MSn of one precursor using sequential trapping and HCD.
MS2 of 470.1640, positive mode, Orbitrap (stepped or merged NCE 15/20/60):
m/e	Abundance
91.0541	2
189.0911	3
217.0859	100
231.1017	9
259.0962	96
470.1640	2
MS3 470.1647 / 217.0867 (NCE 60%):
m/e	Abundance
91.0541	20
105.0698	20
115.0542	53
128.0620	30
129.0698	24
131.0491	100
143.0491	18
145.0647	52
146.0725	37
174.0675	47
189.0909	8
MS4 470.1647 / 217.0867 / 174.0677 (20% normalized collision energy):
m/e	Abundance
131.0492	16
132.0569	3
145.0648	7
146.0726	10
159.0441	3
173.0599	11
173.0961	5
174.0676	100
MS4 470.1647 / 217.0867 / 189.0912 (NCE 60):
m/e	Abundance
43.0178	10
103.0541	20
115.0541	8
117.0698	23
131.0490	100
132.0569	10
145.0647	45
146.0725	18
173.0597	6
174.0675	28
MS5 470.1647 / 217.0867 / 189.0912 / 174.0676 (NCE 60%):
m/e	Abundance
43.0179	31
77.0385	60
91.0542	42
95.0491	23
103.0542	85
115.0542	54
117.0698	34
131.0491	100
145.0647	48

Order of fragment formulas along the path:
C25H28NO6S+, minus C12H15NO3S gives C13H13O3+, minus C2H3O gives C11H10O2+
C25H28NO6S+, minus C12H15NO3S gives C13H13O3+, minus CO gives C12H13O2+, minus CH3 gives C11H10O2+
What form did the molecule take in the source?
[M+H]+
Identify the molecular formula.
C25H27NO6S
Identify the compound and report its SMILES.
c1cc(OC)c(C)c2oc(=O)c(CCC(=O)NC(CSCc3ccccc3)C(=O)O)c(C)c12
Structure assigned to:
EiM07-20368
